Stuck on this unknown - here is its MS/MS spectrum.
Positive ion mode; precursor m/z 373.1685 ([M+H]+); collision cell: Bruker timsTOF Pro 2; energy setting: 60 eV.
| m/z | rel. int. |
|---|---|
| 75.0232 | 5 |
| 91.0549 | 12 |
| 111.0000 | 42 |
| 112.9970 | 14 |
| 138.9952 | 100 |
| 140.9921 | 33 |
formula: C21H25ClN2O2
smiles: O=C(c1ccccc1Cl)N1CCC(NCC(O)Cc2ccccc2)CC1
